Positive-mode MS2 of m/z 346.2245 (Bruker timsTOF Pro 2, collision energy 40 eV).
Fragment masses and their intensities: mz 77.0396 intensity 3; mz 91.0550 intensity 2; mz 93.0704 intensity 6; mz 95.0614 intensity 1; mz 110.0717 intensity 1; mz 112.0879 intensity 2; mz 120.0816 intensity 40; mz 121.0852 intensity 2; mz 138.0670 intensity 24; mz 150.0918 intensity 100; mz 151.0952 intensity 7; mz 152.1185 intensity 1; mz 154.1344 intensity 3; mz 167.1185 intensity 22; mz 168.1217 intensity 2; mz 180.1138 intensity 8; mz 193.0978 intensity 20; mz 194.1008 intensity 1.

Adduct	[M+H]+
Formula	C18H27N5O2
Smiles	COc1c(C)cnc(CNC(=O)Nc2c(C)nn(C(C)C)c2C)c1C
